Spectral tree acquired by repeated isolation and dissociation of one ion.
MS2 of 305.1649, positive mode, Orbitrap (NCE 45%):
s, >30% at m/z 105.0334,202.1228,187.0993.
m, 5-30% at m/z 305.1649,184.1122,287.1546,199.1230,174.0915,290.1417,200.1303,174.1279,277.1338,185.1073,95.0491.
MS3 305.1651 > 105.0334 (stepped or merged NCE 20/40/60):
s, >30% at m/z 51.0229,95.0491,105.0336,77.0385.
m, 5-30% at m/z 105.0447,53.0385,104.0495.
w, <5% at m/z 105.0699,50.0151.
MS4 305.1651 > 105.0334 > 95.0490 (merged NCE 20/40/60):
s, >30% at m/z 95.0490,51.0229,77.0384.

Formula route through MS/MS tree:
C20H21N2O+ -(C13H16N2)-> C7H5O+
Adduct	[M+H]+
Formula	C20H20N2O
Smiles	c1c(NC(=O)c2ccccc2)cc2c(C)c(C)n3c2c1CCC3
